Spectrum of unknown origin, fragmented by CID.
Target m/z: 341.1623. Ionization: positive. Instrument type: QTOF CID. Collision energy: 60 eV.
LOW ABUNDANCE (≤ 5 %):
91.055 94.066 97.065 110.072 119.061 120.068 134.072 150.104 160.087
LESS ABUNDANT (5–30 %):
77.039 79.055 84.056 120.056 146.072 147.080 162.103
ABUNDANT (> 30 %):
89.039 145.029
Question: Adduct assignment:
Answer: [M+H]+
Question: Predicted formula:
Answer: C18H20N4O3
Question: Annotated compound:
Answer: N-{[(1R,2R,4S)-2-hydroxy-4-(4-methyl-4H-1,2,4-triazol-3-yl)cyclopentyl]methyl}-1-benzofuran-2-carboxamide
Question: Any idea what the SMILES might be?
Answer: Cn1cnnc1C1CC(O)C(CNC(=O)c2cc3ccccc3o2)C1
